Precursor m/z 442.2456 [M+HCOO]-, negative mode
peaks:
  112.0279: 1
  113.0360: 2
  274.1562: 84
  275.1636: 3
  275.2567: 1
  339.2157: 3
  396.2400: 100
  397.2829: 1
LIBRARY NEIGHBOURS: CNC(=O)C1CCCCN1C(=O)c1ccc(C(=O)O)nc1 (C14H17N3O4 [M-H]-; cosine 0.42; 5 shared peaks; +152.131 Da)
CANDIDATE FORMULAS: C14H35N7O4S (+0.7 ppm), C22H31N5O2 (-1.0 ppm), C17H34F3N5S (-3.3 ppm), C16H36ClN5O4 (+4.6 ppm), C14H32FN7O5 (+6.3 ppm); 35 CHNOPSFCl formulas within 10 ppm
FORMULA: C22H31N5O2
FRAGMENTS: 396.2400 C22H30N5O2-, 274.1562 C15H20N3O2-
SMILES: CNC(=O)CN(CC(C)N(C)Cc1ccccc1)C(=O)c1nc(C)c(C)nc1C
INSTRUMENT: Bruker timsTOF Pro 2
COLLISION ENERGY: 20 eV
CCS: 210.1
